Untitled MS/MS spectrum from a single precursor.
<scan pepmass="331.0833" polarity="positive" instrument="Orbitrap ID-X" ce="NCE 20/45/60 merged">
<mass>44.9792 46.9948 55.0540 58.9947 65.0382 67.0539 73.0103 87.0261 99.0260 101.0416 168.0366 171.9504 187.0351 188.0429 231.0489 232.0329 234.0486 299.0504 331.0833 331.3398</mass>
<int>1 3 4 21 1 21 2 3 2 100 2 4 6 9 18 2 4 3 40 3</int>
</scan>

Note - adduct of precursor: [M+H]+. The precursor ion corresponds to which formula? C13H14F3N4OS+. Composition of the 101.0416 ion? C5H9S+. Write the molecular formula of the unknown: C13H13F3N4OS. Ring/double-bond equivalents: 8. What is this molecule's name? N-(thian-3-yl)-3-(trifluoromethyl)imidazo[1,5-a]pyrazine-1-carboxamide. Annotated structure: O=C(NC1CCCSC1)c1nc(C(F)(F)F)n2ccncc12.
